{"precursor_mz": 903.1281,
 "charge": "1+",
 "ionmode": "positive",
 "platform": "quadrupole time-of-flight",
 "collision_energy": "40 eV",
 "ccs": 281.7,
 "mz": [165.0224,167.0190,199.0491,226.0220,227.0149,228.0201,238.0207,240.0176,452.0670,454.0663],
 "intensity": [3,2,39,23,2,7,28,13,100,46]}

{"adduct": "[2M+H]+", "formula": "C18H13ClF3N7S", "smiles": "c1(C(F)(F)F)ccc(-n2nnnc2CSc2nnc(-c3ccccc3Cl)n2C)cc1"}
